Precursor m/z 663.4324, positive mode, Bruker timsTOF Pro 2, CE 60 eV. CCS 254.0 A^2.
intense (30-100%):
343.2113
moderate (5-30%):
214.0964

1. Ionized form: [2M+Na]+
2. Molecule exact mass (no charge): 320.2212
3. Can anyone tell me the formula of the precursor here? C34H56N8NaO4+
4. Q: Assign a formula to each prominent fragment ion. 343.2113 C17H28N4NaO2+; 214.0964 C12H12N3O+
5. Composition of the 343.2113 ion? C17H28N4NaO2+
6. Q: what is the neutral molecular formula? C17H28N4O2
7. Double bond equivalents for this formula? 6
8. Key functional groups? urea, morpholine, pyrazole
9. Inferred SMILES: CCC1(C)CN(C(=O)NCc2ccn(C3CCCC3)n2)CCO1
